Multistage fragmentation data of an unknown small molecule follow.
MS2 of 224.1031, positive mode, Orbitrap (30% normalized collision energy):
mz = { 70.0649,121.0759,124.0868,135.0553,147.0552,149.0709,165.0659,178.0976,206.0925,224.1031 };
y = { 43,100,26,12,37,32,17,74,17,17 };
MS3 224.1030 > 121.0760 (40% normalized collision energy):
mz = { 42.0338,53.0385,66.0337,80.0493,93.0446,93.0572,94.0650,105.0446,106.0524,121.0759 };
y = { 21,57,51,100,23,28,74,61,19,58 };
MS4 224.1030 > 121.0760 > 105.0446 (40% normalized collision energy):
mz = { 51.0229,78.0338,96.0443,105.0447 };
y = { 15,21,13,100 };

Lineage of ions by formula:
C10H14N3O3+ -(C3H5NO3)-> C7H9N2+ -(CH4)-> C6H5N2+
Question: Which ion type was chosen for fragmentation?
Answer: [M+H]+
Question: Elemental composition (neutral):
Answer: C10H13N3O3
Question: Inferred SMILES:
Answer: CN1C(=O)CC(C(=O)O)C1c1cnn(C)c1
